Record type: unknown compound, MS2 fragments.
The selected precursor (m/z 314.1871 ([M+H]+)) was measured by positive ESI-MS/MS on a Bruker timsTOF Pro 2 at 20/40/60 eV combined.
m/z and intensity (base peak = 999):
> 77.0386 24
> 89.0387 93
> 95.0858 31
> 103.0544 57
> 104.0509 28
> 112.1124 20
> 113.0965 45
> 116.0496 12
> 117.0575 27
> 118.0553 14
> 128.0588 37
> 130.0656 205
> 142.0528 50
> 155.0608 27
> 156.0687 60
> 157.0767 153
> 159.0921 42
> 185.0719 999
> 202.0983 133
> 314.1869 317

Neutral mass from [M+H]+: 314.1871 - 1.0073 = 313.1798 Da.
Within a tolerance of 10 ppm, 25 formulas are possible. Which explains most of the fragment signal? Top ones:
C9H25FN7O2P +2.2 ppm, 85%
C18H23N3O2 +2.5 ppm, 98%
C13H24ClN7 +5.3 ppm, 67%
Record: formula C18H23N3O2; mass accuracy +2.5 ppm; RDBE 9; chosen by fragment support.
Consistent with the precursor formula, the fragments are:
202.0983 C11H12N3O+, loss of C7H12O
185.0719 C11H9N2O+, loss of C7H15NO
157.0767 C10H9N2+, loss of C8H15NO2
130.0656 C9H8N+, loss of C9H16N2O2
89.0387 C7H5+, loss of C11H19N3O2
Verdict: Cc1cc(C(=O)NCC2(C)CCCCO2)ccc1-n1cccn1 (formula C18H23N3O2).
